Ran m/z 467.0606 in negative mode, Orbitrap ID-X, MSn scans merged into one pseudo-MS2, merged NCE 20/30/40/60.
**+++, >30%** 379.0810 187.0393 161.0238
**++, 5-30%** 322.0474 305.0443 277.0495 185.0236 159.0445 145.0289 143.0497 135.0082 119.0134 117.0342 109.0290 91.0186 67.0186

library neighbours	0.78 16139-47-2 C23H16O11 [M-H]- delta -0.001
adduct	[M-H]-
formula	C23H16O11
fragments	379.0810 C21H15O7-; 187.0393 C11H7O3-; 161.0238 C9H5O3-; 159.0445 C10H7O2-; 145.0289 C9H5O2-
name	cromolyn
smiles	O=C(O)c1cc(=O)c2c(OCC(O)COc3cccc4oc(C(=O)O)cc(=O)c34)cccc2o1
